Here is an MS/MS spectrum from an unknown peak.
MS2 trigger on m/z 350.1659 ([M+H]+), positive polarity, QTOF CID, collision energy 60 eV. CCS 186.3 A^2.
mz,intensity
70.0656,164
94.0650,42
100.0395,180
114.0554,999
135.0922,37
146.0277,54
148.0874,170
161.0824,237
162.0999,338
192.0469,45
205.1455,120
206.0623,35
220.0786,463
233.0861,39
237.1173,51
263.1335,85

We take [M+H]+, so the intact neutral weighs 350.1659 - 1.0073 = 349.1586 Da.
Exam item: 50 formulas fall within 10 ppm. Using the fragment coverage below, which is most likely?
C16H23N5O2S +3.9 ppm, 100%
C18H21F2N3O2 -4.5 ppm, 89%
C19H25FNO2P -5.9 ppm, 89%
C13H21F2N5O4 +7.1 ppm, 92%
Selected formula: C16H23N5O2S (error +3.9 ppm, RDBE 8).
Taking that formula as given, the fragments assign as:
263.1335 C13H19N4S+, loss of C3H5NO2
237.1173 C11H17N4S+, loss of C5H7NO2
233.0861 C11H13N4S+, loss of C5H11NO2
205.1455 C11H17N4+, loss of C5H7NO2S
161.0824 C8H9N4+, loss of C8H15NO2S
146.0277 C5H8NO2S+, loss of C11H16N4
114.0554 C5H8NO2+, loss of C11H16N4S
100.0395 C4H6NO2+, loss of C12H18N4S
70.0656 C4H8N+, loss of C12H16N4O2S
Candidate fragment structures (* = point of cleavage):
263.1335 *CCSc1nc2nc(C)c(CCCC)c(C)n2n1
237.1173 *Sc1nc2nc(C)c(CCCC)c(C)n2n1
233.0861 *Sc1nc2nc(C)c(CCCC)c(C)n2n1
205.1455 *c1nc2nc(C)c(CCCC)c(C)n2n1
Conclusion: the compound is CCCCc1c(C)nc2nc(SCCN3CCOC3=O)nn2c1C, formula C16H23N5O2S.
